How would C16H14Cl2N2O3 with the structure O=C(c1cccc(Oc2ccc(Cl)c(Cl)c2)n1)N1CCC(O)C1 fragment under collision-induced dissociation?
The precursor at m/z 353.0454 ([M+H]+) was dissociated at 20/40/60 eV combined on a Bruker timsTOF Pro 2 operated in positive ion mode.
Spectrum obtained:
70.065 14 <C4H8N+>; 144.961 22 <C6H3Cl2+>; 175.019 18; 203.014 25; 237.983 100 <C11H6Cl2NO+>; 353.046 76 <C16H15Cl2N2O3+>
